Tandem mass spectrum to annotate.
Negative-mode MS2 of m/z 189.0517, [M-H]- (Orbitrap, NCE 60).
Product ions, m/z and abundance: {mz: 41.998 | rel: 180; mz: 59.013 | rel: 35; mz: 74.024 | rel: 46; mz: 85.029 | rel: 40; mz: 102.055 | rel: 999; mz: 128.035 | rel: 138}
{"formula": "C6H10N2O5", "class": "Amino acids, peptides, and analogues", "groups": "carboxylic acid; urea", "name": "Carglumic acid", "smiles": "NC(=O)NC(CCC(=O)O)C(=O)O", "reported_from": "Homo sapiens, Caenorhabditis elegans"}
